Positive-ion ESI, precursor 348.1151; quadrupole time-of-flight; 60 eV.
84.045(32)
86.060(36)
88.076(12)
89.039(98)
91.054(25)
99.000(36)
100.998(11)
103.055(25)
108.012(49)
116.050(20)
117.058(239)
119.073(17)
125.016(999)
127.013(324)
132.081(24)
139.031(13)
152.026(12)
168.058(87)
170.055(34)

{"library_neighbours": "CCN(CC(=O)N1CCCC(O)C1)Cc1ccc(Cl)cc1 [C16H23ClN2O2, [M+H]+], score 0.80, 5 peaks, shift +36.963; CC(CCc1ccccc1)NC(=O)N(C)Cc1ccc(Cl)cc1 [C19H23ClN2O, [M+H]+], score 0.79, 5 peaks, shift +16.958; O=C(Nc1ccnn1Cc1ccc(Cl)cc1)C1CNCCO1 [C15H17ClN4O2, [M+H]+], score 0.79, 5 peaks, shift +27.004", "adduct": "[M+H]+", "formula": "C14H22ClN3O3S", "diagnostic_ions": "125.016 = chlorobenzyl; 91.054 = benzyl/tropylium", "name": "N-[2-(2-chlorophenyl)-2-(dimethylamino)ethyl]morpholine-4-sulfonamide", "smiles": "CN(C)C(CNS(=O)(=O)N1CCOCC1)c1ccccc1Cl"}
